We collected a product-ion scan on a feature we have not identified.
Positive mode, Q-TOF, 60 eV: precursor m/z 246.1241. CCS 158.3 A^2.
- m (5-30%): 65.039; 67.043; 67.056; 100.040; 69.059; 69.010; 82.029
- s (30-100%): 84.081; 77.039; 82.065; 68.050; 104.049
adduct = [M+H]+
diagnostic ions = 84.081 = tetrahydropyridinium (piperidine type); 77.039 = phenyl
formula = C13H15N3O2
rdbe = 8
smiles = C1CC(O)CCN1c1nc(-c2ccccc2)no1
